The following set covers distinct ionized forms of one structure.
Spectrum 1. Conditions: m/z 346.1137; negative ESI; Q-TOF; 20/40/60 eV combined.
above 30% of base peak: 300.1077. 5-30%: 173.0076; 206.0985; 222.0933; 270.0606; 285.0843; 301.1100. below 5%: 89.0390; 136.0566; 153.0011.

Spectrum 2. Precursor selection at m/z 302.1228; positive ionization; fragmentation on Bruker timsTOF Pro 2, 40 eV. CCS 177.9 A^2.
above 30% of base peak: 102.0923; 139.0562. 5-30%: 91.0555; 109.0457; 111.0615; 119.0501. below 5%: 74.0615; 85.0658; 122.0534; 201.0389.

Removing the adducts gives 301.1155 from 346.1137 as [M+HCOO]-; 301.1155 from 302.1228 as [M+H]+.
{"formula": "C14H20FNO3S", "fragments": "from the [M+HCOO]- precursor, 300.1077 C14H19FNO3S-; 285.0843 C13H16FNO3S-; 270.0606 C12H13FNO3S-; 206.0985 C12H13FNO-; 173.0076 C7H6FO2S-", "smiles": "CCCCC(=O)NC(C)c1ccc(S(C)(=O)=O)c(F)c1"}
